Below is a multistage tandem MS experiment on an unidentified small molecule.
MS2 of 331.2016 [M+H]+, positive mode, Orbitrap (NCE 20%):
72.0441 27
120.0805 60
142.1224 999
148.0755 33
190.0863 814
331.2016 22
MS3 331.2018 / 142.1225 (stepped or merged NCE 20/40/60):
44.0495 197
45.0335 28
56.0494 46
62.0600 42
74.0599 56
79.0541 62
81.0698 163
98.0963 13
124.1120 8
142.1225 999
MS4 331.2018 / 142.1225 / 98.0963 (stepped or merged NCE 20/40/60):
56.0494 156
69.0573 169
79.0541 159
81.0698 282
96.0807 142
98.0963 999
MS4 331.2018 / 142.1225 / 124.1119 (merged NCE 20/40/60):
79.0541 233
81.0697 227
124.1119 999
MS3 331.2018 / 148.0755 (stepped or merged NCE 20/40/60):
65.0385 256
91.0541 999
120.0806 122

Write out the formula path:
C19H27N2O3+, minus C11H11NO2 gives C8H16NO+, minus C2H4O gives C6H12N+
C19H27N2O3+, minus C11H11NO2 gives C8H16NO+, minus H2O gives C8H14N+
C19H27N2O3+, minus C10H17NO2 gives C9H10NO+
{"formula": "C19H26N2O3", "smiles": "O=C(Cc1ccccc1)NCCC(=O)N1CCOC2CCCCC21"}
